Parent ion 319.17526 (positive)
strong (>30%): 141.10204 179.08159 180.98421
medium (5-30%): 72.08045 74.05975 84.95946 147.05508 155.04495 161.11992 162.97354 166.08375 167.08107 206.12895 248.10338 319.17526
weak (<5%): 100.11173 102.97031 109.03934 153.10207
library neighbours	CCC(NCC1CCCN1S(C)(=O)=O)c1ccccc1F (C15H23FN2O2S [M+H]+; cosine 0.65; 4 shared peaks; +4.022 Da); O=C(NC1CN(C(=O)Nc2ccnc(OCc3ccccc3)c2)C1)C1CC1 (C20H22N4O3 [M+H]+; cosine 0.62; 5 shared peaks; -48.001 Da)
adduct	[M+H]+
candidate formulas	C11H22F4N4O2 (+0.3 ppm), C13H26ClF3N2O (-1.9 ppm), C16H22N4O3 (-3.8 ppm); 15 CHNOPSFCl formulas within 5 ppm
formula	C16H22N4O3
smiles	COCCc1ccnc(NC(=O)N2CC(NC(=O)C3CC3)C2)c1
instrument	Orbitrap ID-X
collision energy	NCE 30%
